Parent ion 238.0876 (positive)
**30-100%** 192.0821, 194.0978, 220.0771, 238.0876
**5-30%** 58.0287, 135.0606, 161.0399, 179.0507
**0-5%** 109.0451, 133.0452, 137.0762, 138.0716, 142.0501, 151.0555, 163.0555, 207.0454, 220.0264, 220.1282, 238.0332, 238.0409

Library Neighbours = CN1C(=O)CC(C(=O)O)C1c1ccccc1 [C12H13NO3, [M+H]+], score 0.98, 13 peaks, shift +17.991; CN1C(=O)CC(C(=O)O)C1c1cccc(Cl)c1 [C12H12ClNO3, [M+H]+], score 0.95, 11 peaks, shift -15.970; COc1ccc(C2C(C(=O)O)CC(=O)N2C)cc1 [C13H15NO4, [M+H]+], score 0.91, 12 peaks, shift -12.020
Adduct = [M+H]+
Candidate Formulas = C12H12FNO3 (+0.9 ppm), C9H13F2NO4 (-4.0 ppm), C7H13ClFN5O (+4.5 ppm); 7 CHNOPSFCl formulas within 5 ppm
Formula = C12H12FNO3
Precursor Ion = C12H13FNO3+
Smiles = CN1C(=O)CC(C(=O)O)C1c1ccc(F)cc1
Instrument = Orbitrap ID-X
Collision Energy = NCE 20
